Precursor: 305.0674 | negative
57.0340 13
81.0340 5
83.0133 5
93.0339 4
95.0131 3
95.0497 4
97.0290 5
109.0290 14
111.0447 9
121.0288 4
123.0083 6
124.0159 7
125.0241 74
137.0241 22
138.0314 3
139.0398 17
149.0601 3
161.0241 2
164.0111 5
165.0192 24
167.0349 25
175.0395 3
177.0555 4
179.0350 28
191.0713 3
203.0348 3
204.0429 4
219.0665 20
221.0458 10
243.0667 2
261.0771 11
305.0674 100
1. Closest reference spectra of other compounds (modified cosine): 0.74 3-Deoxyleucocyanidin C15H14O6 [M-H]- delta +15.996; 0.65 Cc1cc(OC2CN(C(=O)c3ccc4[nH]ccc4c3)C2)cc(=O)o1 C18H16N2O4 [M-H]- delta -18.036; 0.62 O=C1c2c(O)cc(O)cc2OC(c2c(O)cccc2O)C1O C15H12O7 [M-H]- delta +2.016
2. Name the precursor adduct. [M-H]-
3. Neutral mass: 306.0740
4. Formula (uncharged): C15H14O7
5. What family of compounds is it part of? Flavans
6. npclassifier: Shikimates and Phenylpropanoids > Flavonoids
7. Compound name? (+)-Gallocatechin
8. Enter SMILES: Oc1cc(O)c2c(c1)OC(c1cc(O)c(O)c(O)c1)C(O)C2
9. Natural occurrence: Camellia sinensis, Vitis vinifera, Acacia mearnsii and others
10. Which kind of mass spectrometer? Orbitrap ID-X
11. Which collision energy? merged NCE 20/30/60
